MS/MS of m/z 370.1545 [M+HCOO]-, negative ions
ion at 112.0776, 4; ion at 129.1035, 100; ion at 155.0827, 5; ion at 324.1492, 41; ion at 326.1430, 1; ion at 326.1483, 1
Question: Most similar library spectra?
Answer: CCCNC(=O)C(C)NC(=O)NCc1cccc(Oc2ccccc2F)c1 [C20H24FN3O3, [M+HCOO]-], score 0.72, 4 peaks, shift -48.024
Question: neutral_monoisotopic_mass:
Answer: 325.1557
Question: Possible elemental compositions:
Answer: C13H27NO6S (+1.2 ppm), C16H24ClN3O2 (+1.8 ppm), C19H20FN3O (-8.4 ppm); 31 CHNOPSFCl formulas within 10 ppm
Question: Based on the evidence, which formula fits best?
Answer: C16H24ClN3O2
Question: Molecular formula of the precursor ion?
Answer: C17H25ClN3O4-
Question: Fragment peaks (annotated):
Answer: 324.1492 C16H23ClN3O2-, 155.0827 C7H11N2O2-, 129.1035 C6H13N2O-
Question: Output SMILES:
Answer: CCCNC(=O)C(C)NC(=O)NC(CC)c1ccc(Cl)cc1
Question: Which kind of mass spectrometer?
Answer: Bruker timsTOF Pro 2
Question: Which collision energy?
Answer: 20/40/60 eV combined
Question: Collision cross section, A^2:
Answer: 192.1
